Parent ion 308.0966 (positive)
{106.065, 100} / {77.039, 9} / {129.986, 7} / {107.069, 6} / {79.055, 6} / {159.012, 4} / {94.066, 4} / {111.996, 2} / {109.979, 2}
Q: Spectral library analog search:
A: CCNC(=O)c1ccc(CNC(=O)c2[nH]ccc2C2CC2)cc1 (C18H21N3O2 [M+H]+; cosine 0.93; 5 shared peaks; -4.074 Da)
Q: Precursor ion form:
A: [M+H]+
Q: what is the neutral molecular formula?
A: C15H15ClFN3O
Q: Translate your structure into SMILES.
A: CCNC(=O)c1ccc(CNc2ncc(Cl)cc2F)cc1
Q: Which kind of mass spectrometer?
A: Bruker timsTOF Pro 2
Q: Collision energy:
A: 60 eV
Q: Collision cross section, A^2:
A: 169.6
